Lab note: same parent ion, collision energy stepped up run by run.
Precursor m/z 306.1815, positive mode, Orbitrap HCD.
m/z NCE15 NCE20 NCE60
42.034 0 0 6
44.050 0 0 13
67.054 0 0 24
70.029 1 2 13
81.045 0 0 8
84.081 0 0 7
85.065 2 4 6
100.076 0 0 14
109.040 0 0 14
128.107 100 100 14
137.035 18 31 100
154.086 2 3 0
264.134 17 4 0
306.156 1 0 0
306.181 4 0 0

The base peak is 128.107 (C7H14NO+) when the collision energy is low and 137.035 (C6H5N2O2+) when it is high.
Question: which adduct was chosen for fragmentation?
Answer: [M+H]+
Question: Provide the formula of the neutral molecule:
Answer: C16H23N3O3
Question: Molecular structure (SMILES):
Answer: CC(C)Oc1ncccc1NC(=O)N1CCOCC2(CC2)C1
